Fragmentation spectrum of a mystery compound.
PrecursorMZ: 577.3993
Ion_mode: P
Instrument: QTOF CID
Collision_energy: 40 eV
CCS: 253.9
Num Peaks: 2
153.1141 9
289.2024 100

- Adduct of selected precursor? [2M+H]+
- Neutral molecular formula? C16H24N4O
- Predicted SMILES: N1(C(=O)C2CCC3CC3CC2)CCC(c2nnc[nH]2)CC1
